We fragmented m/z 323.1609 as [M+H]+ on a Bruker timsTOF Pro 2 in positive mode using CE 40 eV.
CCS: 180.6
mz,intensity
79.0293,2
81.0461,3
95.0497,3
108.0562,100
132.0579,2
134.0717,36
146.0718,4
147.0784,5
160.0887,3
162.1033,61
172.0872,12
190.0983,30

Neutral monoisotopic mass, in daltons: 322.1542. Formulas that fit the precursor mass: C17H18N6O (-1.8 ppm), C19H21F3O (-2.6 ppm), C16H31ClS2 (-6.0 ppm); 37 CHNOPSFCl formulas within 10 ppm. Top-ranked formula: C17H18N6O. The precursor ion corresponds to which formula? C17H19N6O+. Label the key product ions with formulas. 162.1033 C9H12N3+, 134.0717 C7H8N3+, 108.0562 C5H6N3+. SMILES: O=C(Nc1ccc2c[nH]nc2c1)C1CCN(c2cnccn2)CC1.
